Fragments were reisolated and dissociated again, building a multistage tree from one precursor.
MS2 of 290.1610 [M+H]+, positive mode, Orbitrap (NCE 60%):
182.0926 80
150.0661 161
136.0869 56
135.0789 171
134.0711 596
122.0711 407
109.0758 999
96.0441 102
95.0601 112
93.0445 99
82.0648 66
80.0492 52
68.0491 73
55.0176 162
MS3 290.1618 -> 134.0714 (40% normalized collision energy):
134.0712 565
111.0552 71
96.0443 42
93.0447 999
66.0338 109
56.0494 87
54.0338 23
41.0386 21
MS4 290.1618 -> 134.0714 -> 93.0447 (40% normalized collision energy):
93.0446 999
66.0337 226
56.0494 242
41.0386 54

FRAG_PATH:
C14H20N5O2+ -(C7H12N2O2)-> C7H8N3+ -(C2H3N)-> C5H5N2+
Question: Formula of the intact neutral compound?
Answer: C14H19N5O2
Question: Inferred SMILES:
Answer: C1Cc2nnc(Cn3nc(C)cc3C)n2CC1C(=O)OC
